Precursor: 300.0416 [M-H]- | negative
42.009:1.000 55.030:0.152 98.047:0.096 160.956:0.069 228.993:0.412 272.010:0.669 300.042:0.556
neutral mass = 301.0497
formula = C11H13Cl2N5O
fragments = 272.010 C9H8Cl2N5O-, 98.047 C2H4N5-
smiles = C(C)Oc1c(Cl)cc(Cl)cc1CNc1nnnn1C
instrument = Orbitrap ID-X
collision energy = NCE 15/20/60 merged
